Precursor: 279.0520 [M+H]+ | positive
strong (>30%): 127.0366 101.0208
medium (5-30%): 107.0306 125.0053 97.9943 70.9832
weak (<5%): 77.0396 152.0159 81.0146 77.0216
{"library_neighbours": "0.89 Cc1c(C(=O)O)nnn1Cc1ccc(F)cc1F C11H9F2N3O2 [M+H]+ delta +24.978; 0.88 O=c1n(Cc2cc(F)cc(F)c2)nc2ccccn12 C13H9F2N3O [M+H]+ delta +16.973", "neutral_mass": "278.0438", "candidate_formulas": "C11H15FO3S2 (+0.2 ppm), C12H8F2N4S (+3.4 ppm), C9H15ClN4S2 (+7.4 ppm); 52 CHNOPSFCl formulas within 10 ppm", "formula": "C12H8F2N4S", "diagnostic_ions": "77.0396 = phenyl", "groups": "thioether, benzene ring, imidazole, pyrimidine, aryl fluoride", "smiles": "Fc1cc(F)cc(CSc2ncnc3[nH]cnc23)c1", "instrument": "Bruker timsTOF Pro 2", "collision_energy": "60 eV", "ccs": "162.5"}
